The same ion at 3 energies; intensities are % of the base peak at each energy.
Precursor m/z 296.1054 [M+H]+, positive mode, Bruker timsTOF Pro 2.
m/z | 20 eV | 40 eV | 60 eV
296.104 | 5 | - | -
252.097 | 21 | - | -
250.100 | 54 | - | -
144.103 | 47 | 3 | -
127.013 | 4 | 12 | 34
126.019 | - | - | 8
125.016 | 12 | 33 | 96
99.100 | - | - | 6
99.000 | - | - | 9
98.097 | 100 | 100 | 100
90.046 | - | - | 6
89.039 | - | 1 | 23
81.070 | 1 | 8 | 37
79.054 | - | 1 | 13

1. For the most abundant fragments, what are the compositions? 250.100 C14H17ClNO+; 144.103 C7H14NO2+; 125.016 C7H6Cl+; 98.097 C6H12N+; 89.039 C7H5+; 81.070 C6H9+; 79.054 C6H7+
2. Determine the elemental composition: C15H18ClNO3
3. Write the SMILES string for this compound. O=C(Cc1ccc(Cl)cc1)NC1(C(=O)O)CCCCC1
